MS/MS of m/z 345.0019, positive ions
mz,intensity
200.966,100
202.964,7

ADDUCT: [M+H]+
NEUTRAL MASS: 343.9943
FORMULA: C11H13BrN4O2S
PRECURSOR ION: C11H14BrN4O2S+
SMILES: N(C(=O)c1nn(C)c(C)c1Br)c1nc(COC)cs1
INSTRUMENT: Bruker timsTOF Pro 2
COLLISION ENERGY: 40 eV
CCS: 169.2
